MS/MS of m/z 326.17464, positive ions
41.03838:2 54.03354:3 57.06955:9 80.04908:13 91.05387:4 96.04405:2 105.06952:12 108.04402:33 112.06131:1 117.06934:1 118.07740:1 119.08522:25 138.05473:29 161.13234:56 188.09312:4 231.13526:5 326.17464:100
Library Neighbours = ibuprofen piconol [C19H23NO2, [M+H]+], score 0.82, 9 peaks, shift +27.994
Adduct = [M+H]+
Formula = C20H23NO3
Fragments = 161.13234 C12H17+, 138.05473 C7H8NO2+, 108.04402 C6H6NO+
Diagnostic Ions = 91.05387 = benzyl/tropylium, 57.06955 = butyl cation
Smiles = CC(C)Cc1ccc(C(C)C(=O)Nc2ccc3c(c2)OCO3)cc1
Instrument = Orbitrap ID-X
Collision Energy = stepped or merged NCE 20/45/60
